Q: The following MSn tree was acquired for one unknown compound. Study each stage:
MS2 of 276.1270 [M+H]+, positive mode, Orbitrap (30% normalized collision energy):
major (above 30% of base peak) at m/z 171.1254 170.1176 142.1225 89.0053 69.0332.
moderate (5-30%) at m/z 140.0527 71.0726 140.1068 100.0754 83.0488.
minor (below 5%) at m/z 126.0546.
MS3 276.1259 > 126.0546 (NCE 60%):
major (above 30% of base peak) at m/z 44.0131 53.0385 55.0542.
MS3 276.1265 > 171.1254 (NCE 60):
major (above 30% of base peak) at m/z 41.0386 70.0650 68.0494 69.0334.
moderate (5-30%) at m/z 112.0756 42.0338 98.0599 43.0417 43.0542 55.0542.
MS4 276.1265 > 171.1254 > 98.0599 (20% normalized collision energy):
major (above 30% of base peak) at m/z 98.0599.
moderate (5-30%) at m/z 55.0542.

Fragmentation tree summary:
C12H22NO4S+ -(C6H14O2S)-> C6H8NO2+
C12H22NO4S+ -(C3H5O2S)-> C9H17NO2+ -(C4H9O)-> C5H8NO+
1. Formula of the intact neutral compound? C12H21NO4S
2. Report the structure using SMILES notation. C1(S(=O)(=O)C(C)(C)C(=O)N2CCC(OC)C2)CC1
